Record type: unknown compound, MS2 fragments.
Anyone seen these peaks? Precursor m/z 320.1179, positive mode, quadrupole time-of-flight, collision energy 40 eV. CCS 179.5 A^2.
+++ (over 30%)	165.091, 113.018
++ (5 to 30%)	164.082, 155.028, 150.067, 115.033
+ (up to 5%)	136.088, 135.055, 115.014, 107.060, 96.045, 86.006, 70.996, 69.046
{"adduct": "[M+H]+", "neutral_mass": "319.1103", "precursor_ion": "C14H18N5O2S+", "formula": "C14H17N5O2S", "rdbe": "9", "smiles": "CC(=O)Nc1nc(CN2CCc3nn(C)c(=O)cc3C2)cs1"}
